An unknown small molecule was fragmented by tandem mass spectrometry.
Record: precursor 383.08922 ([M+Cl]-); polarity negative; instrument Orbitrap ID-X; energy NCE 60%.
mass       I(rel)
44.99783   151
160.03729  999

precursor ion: C17H15ClF3N4O-
fragments: 160.03729 C7H5F3N-
formula: C17H15F3N4O
groups: urea; benzene ring; imidazole; trifluoromethyl
smiles: Cc1nc2cc(NC(=O)Nc3cccc(C(F)(F)F)c3)ccc2n1C
